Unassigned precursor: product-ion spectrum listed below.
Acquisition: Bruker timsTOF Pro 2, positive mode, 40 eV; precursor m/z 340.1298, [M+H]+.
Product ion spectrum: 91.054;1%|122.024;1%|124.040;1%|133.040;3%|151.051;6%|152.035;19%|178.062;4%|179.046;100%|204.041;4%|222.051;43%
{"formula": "C18H17N3O4", "smiles": "CCC(OC(=O)c1cnc2c(c1)c(=O)[nH]c(=O)n2C)c1ccccc1"}
